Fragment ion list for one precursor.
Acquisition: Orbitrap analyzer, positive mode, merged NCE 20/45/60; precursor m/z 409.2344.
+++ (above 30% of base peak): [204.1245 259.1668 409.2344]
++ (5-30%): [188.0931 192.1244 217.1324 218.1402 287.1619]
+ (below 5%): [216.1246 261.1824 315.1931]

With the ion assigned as [M+H]+, the free molecule has mass 409.2344 - 1.0073 = 408.2271.
Taking C22H28N6O2 from the 39 candidates at 5 ppm (-0.6 ppm error, RDBE 12).
Can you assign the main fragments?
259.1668 C13H19N6+, loss of C9H10O2
218.1402 C11H16N5+, loss of C11H13NO2
204.1245 C10H14N5+, loss of C12H15NO2
192.1244 C9H14N5+, loss of C13H15NO2
188.0931 C9H10N5+, loss of C13H19NO2
Possible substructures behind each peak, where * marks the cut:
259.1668 *N1CCN(c2cc(CCC)n3c(C)nnc3n2)CC1
192.1244 *N(*)c1cc(CCC)n2c(C)nnc2n1
188.0931 *N(*)c1cc(CCC)n2c(C)nnc2n1
Structure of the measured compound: 1-(4-{3-METHYL-5-PROPYL-[1,2,4]TRIAZOLO[4,3-A]PYRIMIDIN-7-YL}PIPERAZIN-1-YL)-2-PHENOXYPROPAN-1-ONE, C22H28N6O2, CCCc1cc(N2CCN(C(=O)C(C)Oc3ccccc3)CC2)nc2nnc(C)n12.
Note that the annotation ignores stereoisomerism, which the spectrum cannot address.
